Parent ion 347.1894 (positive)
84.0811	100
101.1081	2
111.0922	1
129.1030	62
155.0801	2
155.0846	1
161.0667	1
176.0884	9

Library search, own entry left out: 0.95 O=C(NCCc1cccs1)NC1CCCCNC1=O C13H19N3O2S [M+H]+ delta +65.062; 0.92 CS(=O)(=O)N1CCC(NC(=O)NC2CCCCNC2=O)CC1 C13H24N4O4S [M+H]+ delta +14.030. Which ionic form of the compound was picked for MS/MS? [M+H]+. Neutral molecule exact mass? 346.1805. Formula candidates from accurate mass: C18H23FN4O2 (+4.7 ppm), C23H23FN2 (-6.9 ppm), C12H28F2N4O3S (-8.4 ppm), C17H27FO6 (+8.5 ppm), C10H22F4N8O (-9.1 ppm); 42 CHNOPSFCl formulas within 10 ppm. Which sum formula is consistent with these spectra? C18H23FN4O2. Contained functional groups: lactam; urea; benzene ring; indole; aryl fluoride. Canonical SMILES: Cn1cc(CCNC(=O)NC2CCCCNC2=O)c2ccc(F)cc21. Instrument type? Bruker timsTOF Pro 2. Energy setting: 40 eV. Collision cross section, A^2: 171.4.
